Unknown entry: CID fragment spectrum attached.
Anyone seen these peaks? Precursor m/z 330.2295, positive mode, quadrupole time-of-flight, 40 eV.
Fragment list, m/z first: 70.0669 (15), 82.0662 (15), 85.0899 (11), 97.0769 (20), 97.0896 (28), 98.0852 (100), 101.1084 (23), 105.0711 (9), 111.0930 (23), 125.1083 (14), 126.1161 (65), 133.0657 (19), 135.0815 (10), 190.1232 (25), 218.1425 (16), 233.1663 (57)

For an [M+H]+ ion, the uncharged species has mass 330.2295 - 1.0073 = 329.2222 Da.
Candidates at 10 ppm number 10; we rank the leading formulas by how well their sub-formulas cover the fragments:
C18H27N5O +2.0 ppm, 97%
C15H28FN5O2 -1.5 ppm, 71%
C16H32N3O2P -3.0 ppm, 71%
C15H31N5OS -8.2 ppm, 71%
best_formula=C18H27N5O ppm_error=+2.0 rdbe=8
Identify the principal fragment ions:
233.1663 C14H21N2O+, loss of C4H7N3
190.1232 C12H16NO+, loss of C6H12N4
126.1161 C7H14N2+, loss of C11H14N3O
98.0852 C5H10N2+, loss of C13H18N3O
97.0896 C6H11N+, loss of C12H17N4O
The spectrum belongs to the C18H27N5O compound Cc1ccccc1OCCN1CCN(Cc2nnc(C)n2C)CC1.
